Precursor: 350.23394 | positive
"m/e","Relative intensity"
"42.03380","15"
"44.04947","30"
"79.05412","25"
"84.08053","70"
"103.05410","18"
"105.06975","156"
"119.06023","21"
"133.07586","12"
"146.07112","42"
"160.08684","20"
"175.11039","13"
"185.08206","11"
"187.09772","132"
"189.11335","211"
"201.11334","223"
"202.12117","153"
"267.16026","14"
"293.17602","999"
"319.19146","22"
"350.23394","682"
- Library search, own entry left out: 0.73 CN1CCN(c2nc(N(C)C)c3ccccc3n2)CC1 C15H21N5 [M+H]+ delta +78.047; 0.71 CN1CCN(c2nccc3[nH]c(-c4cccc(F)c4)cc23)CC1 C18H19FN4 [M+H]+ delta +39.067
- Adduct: [M+H]+
- Possible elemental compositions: C21H27N5 (+0.1 ppm), C13H28F5N5 (+0.5 ppm), C18H36FNS2 (-1.9 ppm), C20H31NO4 (+3.9 ppm), C18H33F2NOS (+4.5 ppm); 8 CHNOPSFCl formulas within 5 ppm
- Empirical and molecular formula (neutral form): C21H27N5
- Label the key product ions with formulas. 293.17602 C18H21N4+; 201.11334 C11H13N4+; 189.11335 C10H13N4+
- For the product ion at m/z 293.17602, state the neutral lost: C3H7N
- Structure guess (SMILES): Cc1c(C)n(CCc2ccccc2)c2ncnc(N3CCN(C)CC3)c12
- Instrument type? Orbitrap ID-X, MSn scans merged into one pseudo-MS2
- Energy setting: NCE 20/40/45/60 merged
